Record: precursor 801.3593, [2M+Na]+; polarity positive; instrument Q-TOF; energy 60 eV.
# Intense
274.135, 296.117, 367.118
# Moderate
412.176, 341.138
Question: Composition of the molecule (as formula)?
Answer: C19H24FN5O3
Question: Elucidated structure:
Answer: CCNC(=O)NC(=O)C(C)N1CCCC(c2nc(-c3ccc(F)cc3)no2)C1
